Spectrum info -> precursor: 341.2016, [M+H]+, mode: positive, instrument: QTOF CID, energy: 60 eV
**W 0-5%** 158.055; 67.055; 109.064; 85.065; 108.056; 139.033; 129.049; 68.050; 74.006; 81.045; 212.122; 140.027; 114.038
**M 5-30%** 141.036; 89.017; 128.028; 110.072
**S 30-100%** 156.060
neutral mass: 340.1933
formula: C16H28N4O2S
fragments: 156.060 C6H10N3S+, 128.028 C4H6N3S+, 109.064 C7H9O+, 67.055 C5H7+
smiles: CSc1nnc(CCCNC(=O)C2CCOCC2)n1CC(C)C
